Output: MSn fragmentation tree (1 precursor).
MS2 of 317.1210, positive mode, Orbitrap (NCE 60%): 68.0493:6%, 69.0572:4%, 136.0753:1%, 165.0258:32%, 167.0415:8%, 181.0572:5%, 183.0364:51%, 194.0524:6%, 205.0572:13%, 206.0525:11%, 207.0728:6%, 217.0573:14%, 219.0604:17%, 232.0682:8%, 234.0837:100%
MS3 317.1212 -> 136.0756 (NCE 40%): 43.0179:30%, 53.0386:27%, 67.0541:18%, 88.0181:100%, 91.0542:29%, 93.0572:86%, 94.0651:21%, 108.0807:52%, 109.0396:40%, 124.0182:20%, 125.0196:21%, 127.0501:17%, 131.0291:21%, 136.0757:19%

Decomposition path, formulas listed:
C16H15F2N4O+ -(C8H5F2N3)-> C8H10NO+
adduct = [M+H]+
formula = C16H14F2N4O
smiles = Cc1cc(C2CCCN2c2cnc3cc(F)c(F)cc3n2)no1
